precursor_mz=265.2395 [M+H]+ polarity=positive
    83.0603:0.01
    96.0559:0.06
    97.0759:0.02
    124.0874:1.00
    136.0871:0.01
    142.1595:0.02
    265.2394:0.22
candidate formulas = C12H29FN4O (-1.2 ppm), C15H28N4 (+3.1 ppm)
formula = C15H28N4
fragments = 124.0874 C6H10N3+, 96.0559 C4H6N3+
smiles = CC(C)C(CNCCc1nnc2n1CCC2)C(C)C
name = [3-methyl-2-(propan-2-yl)butyl](2-{5H,6H,7H-pyrrolo[2,1-c][1,2,4]triazol-3-yl}ethyl)amine
instrument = Bruker timsTOF Pro 2
collision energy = stepped 20/40/60 eV
ccs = 170.1
